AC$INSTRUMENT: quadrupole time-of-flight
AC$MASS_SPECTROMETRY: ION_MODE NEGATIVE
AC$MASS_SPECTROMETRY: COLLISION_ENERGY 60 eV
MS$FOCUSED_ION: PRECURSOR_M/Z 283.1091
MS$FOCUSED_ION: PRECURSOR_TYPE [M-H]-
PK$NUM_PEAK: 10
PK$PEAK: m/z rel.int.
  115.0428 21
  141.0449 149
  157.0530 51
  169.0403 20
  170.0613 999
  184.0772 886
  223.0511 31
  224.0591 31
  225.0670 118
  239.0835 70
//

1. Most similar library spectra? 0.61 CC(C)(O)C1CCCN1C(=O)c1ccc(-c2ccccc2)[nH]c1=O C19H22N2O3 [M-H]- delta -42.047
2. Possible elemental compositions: C7H18FN6O3P (+0.6 ppm), C16H16N2O3 (+1.0 ppm), C9H21FN4OS2 (+8.1 ppm); 32 CHNOPSFCl formulas within 10 ppm
3. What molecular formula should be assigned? C16H16N2O3
4. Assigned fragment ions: 239.0835 C14H11N2O2-, 225.0670 C13H9N2O2-, 224.0591 C13H8N2O2-, 223.0511 C13H7N2O2-
5. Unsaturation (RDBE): 10
6. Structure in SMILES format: COc1c[nH]c(C=Cc2ccc3c(c2)CC(C)O3)nc1=O
